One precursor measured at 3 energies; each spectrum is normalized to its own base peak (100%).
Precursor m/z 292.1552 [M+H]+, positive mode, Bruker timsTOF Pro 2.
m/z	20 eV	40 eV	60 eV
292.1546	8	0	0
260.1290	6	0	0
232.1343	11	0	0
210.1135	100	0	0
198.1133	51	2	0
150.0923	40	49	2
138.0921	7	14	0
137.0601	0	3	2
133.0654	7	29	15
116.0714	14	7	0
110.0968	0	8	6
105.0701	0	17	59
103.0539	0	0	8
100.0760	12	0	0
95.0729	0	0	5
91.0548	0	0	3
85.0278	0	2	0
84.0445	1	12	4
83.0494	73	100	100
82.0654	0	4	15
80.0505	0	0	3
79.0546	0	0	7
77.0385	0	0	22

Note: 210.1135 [C11H16NO3+] is the top peak at low CE, replaced by 83.0494 [C5H7O+] once the energy is high.
Write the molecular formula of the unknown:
C16H21NO4
Which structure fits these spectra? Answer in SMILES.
COC(=O)C(C)(COc1ccccc1)NC(=O)C1CC1C
What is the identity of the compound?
methyl 2-methyl-2-[(2-methylcyclopropyl)formamido]-3-phenoxypropanoate
